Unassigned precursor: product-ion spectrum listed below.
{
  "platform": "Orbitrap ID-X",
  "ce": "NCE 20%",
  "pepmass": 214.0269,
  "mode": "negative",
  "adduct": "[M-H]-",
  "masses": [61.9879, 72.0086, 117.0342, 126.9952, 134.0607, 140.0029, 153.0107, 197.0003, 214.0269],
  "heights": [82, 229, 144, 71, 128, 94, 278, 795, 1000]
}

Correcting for [M-H]-, the parent compound comes out at 214.0269 + 1.0073 = 215.0342 Da.
Formula: C9H10ClNO3, -3.5 ppm, RDBE 5 (one of 6 candidates at 5 ppm).
Reading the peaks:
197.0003 C9H6ClO3-, loss of ammonia (H3N)
153.0107 C8H6ClO-, loss of CH3NO2
140.0029 C7H5ClO-, loss of C2H4NO2
134.0607 C8H8NO-, loss of CHClO2
126.9952 C6H4ClO-, loss of C3H5NO2
117.0342 C8H5O-, loss of CH4ClNO2
72.0086 C2H2NO2-, loss of C7H7ClO
Annotation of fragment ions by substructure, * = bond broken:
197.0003 *C(Cc1ccc(O)c(Cl)c1)C(=O)O
153.0107 *C(*)Cc1ccc(O)c(Cl)c1
140.0029 *Cc1ccc(O)c(Cl)c1
134.0607 *c1cc(CC(*)N)ccc1O
Name: 3-Chloro-L-tyrosine; Formula: C9H10ClNO3; SMILES: NC(Cc1ccc(O)c(Cl)c1)C(=O)O
State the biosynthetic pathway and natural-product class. Amino acids and Peptides; Small peptides
